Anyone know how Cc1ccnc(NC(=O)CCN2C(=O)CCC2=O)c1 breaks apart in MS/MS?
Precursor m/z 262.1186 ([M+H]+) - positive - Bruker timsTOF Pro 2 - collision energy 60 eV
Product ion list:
idx,Peak m/z,Intensity,assignment
1,92.050,100,C6H6N+
2,109.076,54,C6H9N2+
3,65.039,7,
4,121.077,4,C7H9N2+
5,84.045,3,C4H6NO+
6,100.039,3,C4H6NO2+
